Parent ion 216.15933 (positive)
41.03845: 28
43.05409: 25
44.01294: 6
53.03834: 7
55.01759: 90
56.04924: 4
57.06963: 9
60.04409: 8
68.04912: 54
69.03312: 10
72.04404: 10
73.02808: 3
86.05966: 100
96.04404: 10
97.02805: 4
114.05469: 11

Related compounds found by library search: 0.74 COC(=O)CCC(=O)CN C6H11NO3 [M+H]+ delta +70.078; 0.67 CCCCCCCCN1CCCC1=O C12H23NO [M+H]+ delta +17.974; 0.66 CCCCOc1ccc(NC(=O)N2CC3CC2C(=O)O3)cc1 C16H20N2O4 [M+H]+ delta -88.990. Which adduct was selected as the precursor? [M+H]+. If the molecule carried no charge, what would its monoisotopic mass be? 215.1521. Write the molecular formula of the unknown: C11H21NO3. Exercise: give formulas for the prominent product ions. 86.05966 C4H8NO+, 68.04912 C4H6N+, 55.01759 C3H3O+, 43.05409 C3H7+, 41.03845 C3H5+. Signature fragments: 57.06963 = butyl cation. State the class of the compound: Carboxylic acids and derivatives / Amino acids, peptides, and analogues. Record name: Hexaminolevulinate. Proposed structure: CCCCCCOC(=O)CCC(=O)CN. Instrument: Orbitrap ID-X. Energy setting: NCE 60.
